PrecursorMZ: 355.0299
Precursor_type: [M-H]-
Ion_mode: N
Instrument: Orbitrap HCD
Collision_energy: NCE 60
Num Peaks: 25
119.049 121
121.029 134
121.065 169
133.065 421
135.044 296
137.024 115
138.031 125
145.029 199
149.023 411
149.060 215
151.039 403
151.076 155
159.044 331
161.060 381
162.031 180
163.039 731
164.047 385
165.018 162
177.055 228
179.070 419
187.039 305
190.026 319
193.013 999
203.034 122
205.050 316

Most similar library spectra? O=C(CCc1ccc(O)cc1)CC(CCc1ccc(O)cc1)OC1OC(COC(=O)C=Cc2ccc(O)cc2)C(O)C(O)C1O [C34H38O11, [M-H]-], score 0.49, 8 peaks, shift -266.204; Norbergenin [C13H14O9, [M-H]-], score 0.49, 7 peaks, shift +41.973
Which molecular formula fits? C14H12O11
Which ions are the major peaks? 193.013 C9H5O5-; 190.026 C10H6O4-; 165.018 C8H5O4-; 164.047 C9H8O3-; 163.039 C9H7O3-; 162.031 C9H6O3-; 151.039 C8H7O3-; 149.023 C8H5O3-
Substructure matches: carboxylic acid; lactone; phenol; benzene ring
State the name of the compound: (2R)-2-[(3S)-3-carboxy-5,6,7-trihydroxy-1-oxo-3,4-dihydro-1H-2-benzopyran-4-yl]butanedioic acid
Structure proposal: O=C(O)CC(C(=O)O)C1c2c(cc(O)c(O)c2O)C(=O)OC1C(=O)O
